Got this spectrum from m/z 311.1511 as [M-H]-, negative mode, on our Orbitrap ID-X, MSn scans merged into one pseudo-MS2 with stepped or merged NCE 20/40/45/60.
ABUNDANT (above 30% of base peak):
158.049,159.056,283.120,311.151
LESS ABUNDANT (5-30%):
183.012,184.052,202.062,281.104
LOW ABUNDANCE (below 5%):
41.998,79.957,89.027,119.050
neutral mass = 312.1586
candidate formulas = C13H25FO7 (-0.2 ppm), C17H20N4O2 (-0.8 ppm), C14H24ClF3N2 (+1.2 ppm), C9H22ClFN8O (-1.7 ppm), C11H26Cl2N6 (-3.9 ppm); 17 CHNOPSFCl formulas within 5 ppm
formula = C17H20N4O2
precursor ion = C17H19N4O2-
neutral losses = C2H4 (ethylene) to 283.120
diagnostic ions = 41.998 = cyanate
smiles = C1(NC(=O)c2ccc3c(=O)[nH]c(C)nc3c2)CCNC12CCC2
